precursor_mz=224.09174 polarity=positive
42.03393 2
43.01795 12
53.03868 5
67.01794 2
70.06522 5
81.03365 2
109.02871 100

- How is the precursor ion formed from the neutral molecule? [M+H]+
- Formulas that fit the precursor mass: C11H13NO4 (0.0 ppm), C9H15F2NOS (+1.0 ppm), C6H14ClN5O2 (+3.9 ppm)
- Molecular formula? C11H13NO4
- Anyone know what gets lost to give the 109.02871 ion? C5H9NO2
- What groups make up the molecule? carboxylic acid, amide, furan
- Annotation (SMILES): Cc1occc1C(=O)NC1(C(=O)O)CCC1
- Instrument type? Orbitrap ID-X
- CE: NCE 60
